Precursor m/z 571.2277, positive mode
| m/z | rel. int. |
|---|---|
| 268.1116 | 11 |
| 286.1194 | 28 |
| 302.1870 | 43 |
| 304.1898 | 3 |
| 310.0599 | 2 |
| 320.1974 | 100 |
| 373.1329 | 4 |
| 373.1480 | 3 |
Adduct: [2M+H]+
Formula: C15H15N3O3
Fragments: 286.1194 C15H16N3O3+
Instrument: Bruker timsTOF Pro 2
Collision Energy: 40 eV
